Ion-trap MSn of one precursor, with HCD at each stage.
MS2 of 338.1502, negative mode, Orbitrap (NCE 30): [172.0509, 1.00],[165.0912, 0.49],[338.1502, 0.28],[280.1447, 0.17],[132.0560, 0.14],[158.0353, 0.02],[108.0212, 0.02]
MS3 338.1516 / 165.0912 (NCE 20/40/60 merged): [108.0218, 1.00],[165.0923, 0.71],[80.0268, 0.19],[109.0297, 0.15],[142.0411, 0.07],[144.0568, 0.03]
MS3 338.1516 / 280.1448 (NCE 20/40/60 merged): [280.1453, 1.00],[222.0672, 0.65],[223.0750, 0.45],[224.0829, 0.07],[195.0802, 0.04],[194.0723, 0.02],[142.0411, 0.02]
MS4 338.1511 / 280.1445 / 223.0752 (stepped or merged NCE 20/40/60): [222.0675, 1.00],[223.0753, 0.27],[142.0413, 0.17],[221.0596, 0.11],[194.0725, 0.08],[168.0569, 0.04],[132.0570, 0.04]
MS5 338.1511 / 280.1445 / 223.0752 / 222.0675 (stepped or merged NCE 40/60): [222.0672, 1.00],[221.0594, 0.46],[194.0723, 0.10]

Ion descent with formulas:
C19H20N3O3-, minus C9H7N3O gives C10H13O2-
C19H20N3O3-, minus C2H2O2 gives C17H18N3O-
Which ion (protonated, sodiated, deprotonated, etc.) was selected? [M-H]-
Formula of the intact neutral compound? C19H21N3O3
Translate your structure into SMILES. CCCCOc1cccc(OCC(=O)Nc2nc3ccccc3[nH]2)c1
Name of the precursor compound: N-(1H-benzimidazol-2-yl)-2-(3-butoxyphenoxy)acetamide
